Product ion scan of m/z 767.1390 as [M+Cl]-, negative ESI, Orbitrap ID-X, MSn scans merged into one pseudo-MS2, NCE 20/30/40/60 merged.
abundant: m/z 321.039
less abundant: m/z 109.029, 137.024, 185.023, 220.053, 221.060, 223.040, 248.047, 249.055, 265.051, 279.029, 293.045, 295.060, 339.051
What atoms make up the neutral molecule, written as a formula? C37H32O16
What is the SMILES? O(C(=O)C=Cc1ccc(O)c2c1C(C(=O)OC(Cc1ccc(O)c(O)c1)C(=O)O)C(c1ccc(O)c(O)c1)O2)C(Cc1ccc(O)c(O)c1)C(=O)OC
What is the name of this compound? 9'-Methyl lithospermate B
